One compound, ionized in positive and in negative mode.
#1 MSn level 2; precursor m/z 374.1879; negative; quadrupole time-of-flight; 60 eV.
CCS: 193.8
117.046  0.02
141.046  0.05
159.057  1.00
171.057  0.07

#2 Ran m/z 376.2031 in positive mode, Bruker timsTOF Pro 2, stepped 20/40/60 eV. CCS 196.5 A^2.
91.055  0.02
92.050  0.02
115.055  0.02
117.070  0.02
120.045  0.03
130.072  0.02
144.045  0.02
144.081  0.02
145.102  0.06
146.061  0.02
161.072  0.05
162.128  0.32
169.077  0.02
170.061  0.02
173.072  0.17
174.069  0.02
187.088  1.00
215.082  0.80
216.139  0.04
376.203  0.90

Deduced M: 375.1952 from 374.1879 as [M-H]-, 375.1958 from 376.2031 as [M+H]+.
formula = C23H25N3O2
fragments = from the [M+H]+ precursor, 215.082 C12H11N2O2+, 187.088 C11H11N2O+, 173.072 C10H9N2O+, 162.128 C11H16N+, 145.102 C11H13+
smiles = CCC1Cc2ccccc2CN1C(=O)CCCc1nc2ccccc2c(=O)[nH]1
name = 2-[4-(3-ethyl-1,2,3,4-tetrahydroisoquinolin-2-yl)-4-oxobutyl]-3,4-dihydroquinazolin-4-one
